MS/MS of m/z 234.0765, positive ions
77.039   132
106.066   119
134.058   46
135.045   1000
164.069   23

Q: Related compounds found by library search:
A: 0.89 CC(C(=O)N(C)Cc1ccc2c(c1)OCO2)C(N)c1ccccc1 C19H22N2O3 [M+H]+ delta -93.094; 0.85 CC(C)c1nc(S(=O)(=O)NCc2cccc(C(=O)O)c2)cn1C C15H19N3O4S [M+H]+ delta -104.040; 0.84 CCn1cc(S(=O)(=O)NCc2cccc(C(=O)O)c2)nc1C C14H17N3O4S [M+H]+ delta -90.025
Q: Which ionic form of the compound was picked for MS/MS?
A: [M+H-H2O]+
Q: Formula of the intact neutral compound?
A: C12H13NO5
Q: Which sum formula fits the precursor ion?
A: C12H12NO4+
Q: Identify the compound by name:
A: 3-[2-(1,3-dioxaindan-5-yl)acetamido]propanoic acid
Q: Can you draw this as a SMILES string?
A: O=C(O)CCNC(=O)Cc1ccc2c(c1)OCO2
Q: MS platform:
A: Bruker timsTOF Pro 2
Q: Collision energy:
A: 40 eV
Q: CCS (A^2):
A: 151.5
